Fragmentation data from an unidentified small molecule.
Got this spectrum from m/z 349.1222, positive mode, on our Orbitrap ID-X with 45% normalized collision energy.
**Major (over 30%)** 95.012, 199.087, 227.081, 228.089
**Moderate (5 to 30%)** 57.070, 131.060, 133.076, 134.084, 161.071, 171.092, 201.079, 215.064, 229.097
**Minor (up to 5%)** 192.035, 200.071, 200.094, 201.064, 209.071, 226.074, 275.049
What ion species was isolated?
[M+H]+
Write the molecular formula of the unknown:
C17H20N2O4S
Structure, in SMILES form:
O=S(=O)(CC(C)C)Nc1ccc2c(c1)N(C(=O)c1ccco1)CC2
